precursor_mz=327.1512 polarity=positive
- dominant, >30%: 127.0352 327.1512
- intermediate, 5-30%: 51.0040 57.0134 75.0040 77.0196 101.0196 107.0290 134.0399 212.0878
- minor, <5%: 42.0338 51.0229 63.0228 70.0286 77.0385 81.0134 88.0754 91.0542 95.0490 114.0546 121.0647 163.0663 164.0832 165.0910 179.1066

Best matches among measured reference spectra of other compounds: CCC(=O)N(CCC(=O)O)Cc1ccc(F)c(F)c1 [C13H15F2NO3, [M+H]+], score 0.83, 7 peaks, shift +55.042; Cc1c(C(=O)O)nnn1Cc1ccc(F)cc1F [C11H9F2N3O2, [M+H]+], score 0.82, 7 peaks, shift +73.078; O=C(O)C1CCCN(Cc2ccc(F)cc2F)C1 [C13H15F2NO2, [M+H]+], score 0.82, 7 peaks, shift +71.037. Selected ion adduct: [M+H]+. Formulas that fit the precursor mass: C13H25Cl2FN4 (-0.3 ppm), C16H20F2N2O3 (-0.8 ppm), C11H21ClF2N6O (+1.8 ppm), C11H26N4O3S2 (-2.2 ppm), C17H24FO3P (-2.4 ppm); 23 CHNOPSFCl formulas within 5 ppm. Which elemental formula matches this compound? C16H20F2N2O3. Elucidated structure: O=C(C1CN(Cc2ccc(F)c(F)c2)CCO1)N1CCOCC1. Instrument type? Orbitrap ID-X, MSn scans merged into one pseudo-MS2. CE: merged NCE 20/30/40/45/60.
